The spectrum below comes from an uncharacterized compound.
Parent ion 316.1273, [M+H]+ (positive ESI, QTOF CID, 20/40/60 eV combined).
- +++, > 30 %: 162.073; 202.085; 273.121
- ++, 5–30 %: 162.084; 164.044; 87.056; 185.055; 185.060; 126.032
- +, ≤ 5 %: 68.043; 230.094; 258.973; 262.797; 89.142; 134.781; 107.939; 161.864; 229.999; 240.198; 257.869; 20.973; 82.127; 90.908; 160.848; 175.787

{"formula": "C14H16F3N3O2", "smiles": "FC(F)(F)c1ccccc1C1CC1NC(=O)C(C)NC(N)=O"}
